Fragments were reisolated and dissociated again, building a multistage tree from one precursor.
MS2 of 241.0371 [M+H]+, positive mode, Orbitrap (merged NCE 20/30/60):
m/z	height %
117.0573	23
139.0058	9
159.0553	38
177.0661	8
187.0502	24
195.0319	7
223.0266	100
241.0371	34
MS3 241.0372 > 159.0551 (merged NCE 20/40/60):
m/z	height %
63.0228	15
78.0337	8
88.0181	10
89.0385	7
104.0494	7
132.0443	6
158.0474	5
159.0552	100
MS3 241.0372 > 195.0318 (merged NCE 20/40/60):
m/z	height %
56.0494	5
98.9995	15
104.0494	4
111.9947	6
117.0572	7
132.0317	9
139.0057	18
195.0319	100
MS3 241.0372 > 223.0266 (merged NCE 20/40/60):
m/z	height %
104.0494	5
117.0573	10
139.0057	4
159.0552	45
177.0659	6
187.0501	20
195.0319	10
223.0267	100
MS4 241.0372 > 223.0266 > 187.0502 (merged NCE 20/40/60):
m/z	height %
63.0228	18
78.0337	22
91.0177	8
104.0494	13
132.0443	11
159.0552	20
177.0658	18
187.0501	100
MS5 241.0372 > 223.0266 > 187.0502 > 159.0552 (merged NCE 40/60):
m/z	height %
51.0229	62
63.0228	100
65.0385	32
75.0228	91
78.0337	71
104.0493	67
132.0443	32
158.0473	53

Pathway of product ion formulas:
C10H10ClN2O3+ -(CH3ClO2)-> C9H7N2O+
C10H10ClN2O3+ -(CH2O2)-> C9H8ClN2O+
C10H10ClN2O3+ -(H2O)-> C10H8ClN2O2+ -(ClH)-> C10H7N2O2+ -(CO)-> C9H7N2O+
formula	C10H9ClN2O3
smiles	O=C(O)c1ccc(Cl)c(N2CCNC2=O)c1
